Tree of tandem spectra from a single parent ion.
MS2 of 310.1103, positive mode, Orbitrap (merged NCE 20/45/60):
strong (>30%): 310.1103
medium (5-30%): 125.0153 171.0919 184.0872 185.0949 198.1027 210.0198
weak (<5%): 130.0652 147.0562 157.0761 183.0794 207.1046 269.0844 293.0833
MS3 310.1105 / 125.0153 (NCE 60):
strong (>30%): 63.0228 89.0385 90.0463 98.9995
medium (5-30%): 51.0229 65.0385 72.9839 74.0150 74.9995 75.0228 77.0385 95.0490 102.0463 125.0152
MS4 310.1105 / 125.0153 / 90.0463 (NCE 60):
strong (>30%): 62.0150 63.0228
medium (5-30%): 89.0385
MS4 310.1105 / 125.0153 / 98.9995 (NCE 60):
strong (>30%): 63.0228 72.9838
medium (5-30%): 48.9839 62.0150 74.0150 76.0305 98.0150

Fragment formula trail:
C18H17ClN3+, minus C11H11N3 gives C7H6Cl+, minus Cl gives C7H6+
C18H17ClN3+, minus C11H11N3 gives C7H6Cl+, minus C2H2 gives C5H4Cl+
1. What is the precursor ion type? [M+H]+
2. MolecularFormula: C18H16ClN3
3. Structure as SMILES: Cc1cc2n(n1)C(c1ccc(Cl)cc1)Nc1c(C)cccc1-2
